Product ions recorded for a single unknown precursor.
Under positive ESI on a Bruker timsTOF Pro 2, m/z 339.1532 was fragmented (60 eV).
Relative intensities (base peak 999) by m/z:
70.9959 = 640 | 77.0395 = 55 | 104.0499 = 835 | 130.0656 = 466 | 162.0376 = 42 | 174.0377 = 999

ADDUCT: [M+H]+
FORMULA: C20H22N2OS
SMILES: N(Cc1cnc(-c2ccccc2)s1)C(CO)Cc1ccccc1C
